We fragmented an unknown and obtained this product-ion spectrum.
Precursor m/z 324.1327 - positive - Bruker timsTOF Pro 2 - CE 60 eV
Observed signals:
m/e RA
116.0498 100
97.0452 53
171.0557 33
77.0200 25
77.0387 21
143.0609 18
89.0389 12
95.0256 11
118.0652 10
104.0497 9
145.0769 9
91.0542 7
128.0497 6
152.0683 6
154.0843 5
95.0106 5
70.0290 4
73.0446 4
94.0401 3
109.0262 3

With [M+H]+ as the ion type, we get M = 324.1327 - 1.0073 = 323.1254.
Filtering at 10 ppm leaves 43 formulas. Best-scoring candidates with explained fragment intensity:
C11H14FN9O2 -0.1 ppm, 91%
C16H16F3N3O +2.7 ppm, 97%
C19H15F2N3 +6.3 ppm, 80%
C15H18FN3O4 -8.4 ppm, 87%
Given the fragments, C16H16F3N3O is the most plausible formula (+2.7 ppm; RDBE 9).
Observed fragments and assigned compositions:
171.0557 C10H7N2O+, loss of C6H10F3N
143.0609 C9H7N2+, loss of C7H10F3NO
97.0452 C6H6F+, loss of C10H11F2N3O
77.0387 C6H5+, loss of C10H12F3N3O; phenyl
77.0200 C3H3F2+, loss of C13H14FN3O
Conclusion: 1-(1-phenyl-1H-imidazole-5-carbonyl)-3-(trifluoromethyl)piperidine, C16H16F3N3O, O=C(c1cncn1-c1ccccc1)N1CCCC(C(F)(F)F)C1.
